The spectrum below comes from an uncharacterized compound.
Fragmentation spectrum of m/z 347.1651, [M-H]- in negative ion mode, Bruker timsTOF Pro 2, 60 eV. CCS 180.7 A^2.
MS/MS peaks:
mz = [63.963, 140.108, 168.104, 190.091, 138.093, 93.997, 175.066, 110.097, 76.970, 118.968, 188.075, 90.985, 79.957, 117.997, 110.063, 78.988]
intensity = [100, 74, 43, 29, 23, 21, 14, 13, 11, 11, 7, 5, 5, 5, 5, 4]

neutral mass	348.1719
precursor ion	C15H27N2O5S-
fragments	190.091 C8H16NO2S-; 175.066 C7H13NO2S-; 140.108 C8H14NO-; 138.093 C8H12NO-; 110.097 C7H12N-; 93.997 CH4NO2S-; 76.970 CHO2S-; 63.963 O2S-
formula	C15H28N2O5S
rdbe	3
groups	amide, alcohol, methoxy, sulfonamide, pyrrolidine
smiles	COC1CC(CO)N(C(=O)CS(=O)(=O)NC2CCC(C)CC2)C1
